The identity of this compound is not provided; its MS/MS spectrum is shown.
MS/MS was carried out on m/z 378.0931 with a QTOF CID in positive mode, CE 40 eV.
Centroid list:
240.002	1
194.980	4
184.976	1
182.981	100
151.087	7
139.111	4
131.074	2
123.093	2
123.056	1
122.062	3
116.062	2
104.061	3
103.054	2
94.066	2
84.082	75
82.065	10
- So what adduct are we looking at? [M+H]+
- Best-fit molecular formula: C16H20BrN5O
- Which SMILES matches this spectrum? Cc1cc(Br)ccc1CNC(=O)c1cn(C2CCNCC2)nn1
- Known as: N-[(4-bromo-2-methylphenyl)methyl]-1-(piperidin-4-yl)-1H-1,2,3-triazole-4-carboxamide
